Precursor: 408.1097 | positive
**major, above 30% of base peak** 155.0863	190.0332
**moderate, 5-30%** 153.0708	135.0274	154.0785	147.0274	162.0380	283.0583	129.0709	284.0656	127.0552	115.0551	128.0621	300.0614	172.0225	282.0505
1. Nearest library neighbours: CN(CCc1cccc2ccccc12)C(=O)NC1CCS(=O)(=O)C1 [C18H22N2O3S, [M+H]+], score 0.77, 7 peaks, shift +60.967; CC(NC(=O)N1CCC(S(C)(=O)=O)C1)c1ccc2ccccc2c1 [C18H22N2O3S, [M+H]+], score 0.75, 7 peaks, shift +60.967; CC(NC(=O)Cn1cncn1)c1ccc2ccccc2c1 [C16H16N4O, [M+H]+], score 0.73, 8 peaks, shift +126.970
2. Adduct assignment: [M+H]+
3. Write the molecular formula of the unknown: C23H21NO2S2
4. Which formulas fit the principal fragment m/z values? 190.0332 C10H8NOS+, 155.0863 C12H11+, 154.0785 C12H10+, 153.0708 C12H9+, 135.0274 C8H7S+
5. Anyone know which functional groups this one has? amide, benzene ring, thiophene
6. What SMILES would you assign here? CC(NC(=O)c1sc2ccccc2c1CS(C)=O)c1ccc2ccccc2c1
7. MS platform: Bruker timsTOF Pro 2
8. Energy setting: 60 eV
9. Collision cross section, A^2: 201.3
